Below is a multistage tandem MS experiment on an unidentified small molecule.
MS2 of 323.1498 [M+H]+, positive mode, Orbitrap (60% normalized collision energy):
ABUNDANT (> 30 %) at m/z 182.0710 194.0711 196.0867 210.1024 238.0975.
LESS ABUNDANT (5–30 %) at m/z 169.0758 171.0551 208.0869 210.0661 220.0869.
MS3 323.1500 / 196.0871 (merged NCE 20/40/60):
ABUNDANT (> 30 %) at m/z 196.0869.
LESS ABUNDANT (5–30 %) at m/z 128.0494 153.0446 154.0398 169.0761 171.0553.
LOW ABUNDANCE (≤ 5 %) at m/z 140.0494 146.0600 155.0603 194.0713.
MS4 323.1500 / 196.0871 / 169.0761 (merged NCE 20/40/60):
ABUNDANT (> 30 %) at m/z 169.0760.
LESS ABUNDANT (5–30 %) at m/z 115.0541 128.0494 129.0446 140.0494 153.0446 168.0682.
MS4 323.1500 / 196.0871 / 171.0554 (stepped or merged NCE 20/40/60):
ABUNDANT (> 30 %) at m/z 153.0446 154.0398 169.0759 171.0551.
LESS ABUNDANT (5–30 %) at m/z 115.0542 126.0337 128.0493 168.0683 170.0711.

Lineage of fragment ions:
C18H19N4O2+, minus C6H9NO2 gives C12H10N3+, minus CHN gives C11H9N2+
Formula: C18H18N4O2
Smiles: N#Cc1cc2ccccc2nc1N1CCOC(C(=O)NC2CC2)C1
